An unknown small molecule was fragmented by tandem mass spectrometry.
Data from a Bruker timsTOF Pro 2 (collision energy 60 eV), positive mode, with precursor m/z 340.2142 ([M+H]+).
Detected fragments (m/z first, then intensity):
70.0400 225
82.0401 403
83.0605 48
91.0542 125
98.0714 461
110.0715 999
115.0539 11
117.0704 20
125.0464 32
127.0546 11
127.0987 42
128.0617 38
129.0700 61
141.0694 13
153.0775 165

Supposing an [M+H]+ ion, M works out to 340.2142 - 1.0073 = 339.2069 Da.
21 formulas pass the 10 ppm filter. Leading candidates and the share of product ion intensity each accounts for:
C16H26FN5O2 -0.4 ppm, 99%
C17H30N3O2P -1.9 ppm, 99%
C19H25N5O +3.0 ppm, 100%
C16H29N5OS -7.0 ppm, 99%
Most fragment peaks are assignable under C19H25N5O, so it is kept (+3.0 ppm, RDBE 10).
Top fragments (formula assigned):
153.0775 C6H9N4O+, loss of C13H17N
129.0700 C10H9+, loss of C9H17N5O
110.0715 C5H8N3+, loss of C14H18N2O
98.0714 C4H8N3+, loss of C15H18N2O
91.0542 C7H7+, loss of C12H19N5O
82.0401 C3H4N3+, loss of C16H22N2O
70.0400 C2H4N3+, loss of C17H22N2O
Structural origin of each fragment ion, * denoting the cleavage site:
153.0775 *C(=O)NCc1nncn1CC
110.0715 *Cc1nncn1CC
98.0714 *c1nncn1CC
70.0400 *c1nncn1*
Final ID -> CCn1cnnc1CNC(=O)N1CC2CCCCC21c1ccccc1 | C19H25N5O
